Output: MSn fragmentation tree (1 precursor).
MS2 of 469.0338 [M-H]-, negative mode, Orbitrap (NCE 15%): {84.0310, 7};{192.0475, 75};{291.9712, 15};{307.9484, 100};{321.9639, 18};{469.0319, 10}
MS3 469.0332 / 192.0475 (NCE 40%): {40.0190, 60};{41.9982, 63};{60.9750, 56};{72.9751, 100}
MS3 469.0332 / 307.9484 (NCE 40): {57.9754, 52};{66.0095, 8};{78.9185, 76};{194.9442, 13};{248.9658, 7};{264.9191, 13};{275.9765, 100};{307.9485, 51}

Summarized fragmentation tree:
C21H18BrN4O2S-, minus C10H11NO gives C11H7BrN3OS-
{"formula": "C21H19BrN4O2S", "smiles": "CC(NC(=O)CSc1nnc(-c2cc3cc(Br)ccc3o2)n1C)c1ccccc1", "name": "2-{[5-(5-bromo-1-benzofuran-2-yl)-4-methyl-4H-1,2,4-triazol-3-yl]sulfanyl}-N-(1-phenylethyl)acetamide"}
